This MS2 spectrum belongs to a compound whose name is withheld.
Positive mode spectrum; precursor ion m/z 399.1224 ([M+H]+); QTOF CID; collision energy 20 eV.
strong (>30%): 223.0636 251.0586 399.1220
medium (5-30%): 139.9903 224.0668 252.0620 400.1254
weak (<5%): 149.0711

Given [M+H]+, one obtains M = 399.1224 - 1.0073 = 398.1151 Da.
Mass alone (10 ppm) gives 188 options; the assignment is C20H19ClN4O3, error +1.4 ppm, RDBE 13.
Going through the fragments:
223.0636 C11H12ClN2O+, loss of C9H8N2O2
149.0711 C8H9N2O+, loss of C12H11ClN2O2
139.9903 C6H3ClNO+, loss of C14H17N3O2
Annotated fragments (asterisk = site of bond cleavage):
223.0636 *C1CCN(C(=O)c2cncc(Cl)c2)CC1
139.9903 *C(=O)c1cncc(Cl)c1
The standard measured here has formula C20H19ClN4O3 and structure COc1ccccc1-c1noc(C2CCN(C(=O)c3cncc(Cl)c3)CC2)n1.
